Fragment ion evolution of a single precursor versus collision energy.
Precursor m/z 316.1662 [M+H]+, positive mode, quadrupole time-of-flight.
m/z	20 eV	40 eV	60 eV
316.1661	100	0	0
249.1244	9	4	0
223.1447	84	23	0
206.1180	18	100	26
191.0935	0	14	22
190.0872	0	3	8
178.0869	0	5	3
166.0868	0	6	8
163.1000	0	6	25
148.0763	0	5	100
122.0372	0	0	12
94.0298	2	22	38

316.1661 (C17H22N3O3+) is most intense at low collision energy but is overtaken by 148.0763 (C9H10NO+) at high collision energy.
Q: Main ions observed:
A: 223.1447 C12H19N2O2+, 206.1180 C12H16NO2+, 191.0935 C11H13NO2+, 163.1000 C10H13NO+, 148.0763 C9H10NO+, 94.0298 C5H4NO+
Q: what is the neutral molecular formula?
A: C17H21N3O3
Q: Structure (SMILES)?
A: [nH]1cccc1C(=O)NC1CCN(c2cc(OC)cc(OC)c2)C1
